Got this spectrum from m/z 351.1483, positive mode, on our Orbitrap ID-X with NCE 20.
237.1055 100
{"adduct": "[M+H]+", "candidate_formulas": "C14H24F2N4S2 (-0.1 ppm), C16H22N4O3S (-0.7 ppm), C16H25ClF2N2S (+4.3 ppm), C11H17F3N8O2 (-4.7 ppm); 34 CHNOPSFCl formulas within 5 ppm", "formula": "C16H22N4O3S", "fragments": "237.1055 C12H17N2OS+", "smiles": "COCc1noc(C2CCCCN2CC(=O)NCc2cccs2)n1"}
